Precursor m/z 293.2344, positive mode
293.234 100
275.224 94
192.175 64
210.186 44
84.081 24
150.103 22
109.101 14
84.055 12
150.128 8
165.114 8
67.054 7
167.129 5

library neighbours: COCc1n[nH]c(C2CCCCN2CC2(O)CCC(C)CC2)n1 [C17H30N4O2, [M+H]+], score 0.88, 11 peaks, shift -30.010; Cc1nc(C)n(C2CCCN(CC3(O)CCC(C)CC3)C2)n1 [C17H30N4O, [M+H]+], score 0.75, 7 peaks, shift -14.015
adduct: [M+H]+
neutral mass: 292.2263
formula: C16H28N4O
fragments: 275.224 C16H27N4+; 210.186 C13H24NO+; 192.175 C13H22N+; 150.103 C8H12N3+; 84.081 C5H10N+
neutral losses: H2O (water) to 275.224
smiles: Cc1nc(C2CCCCN2CC2(O)CCC(C)CC2)n[nH]1
instrument: Bruker timsTOF Pro 2
collision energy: stepped 20/40/60 eV
ccs: 171.5
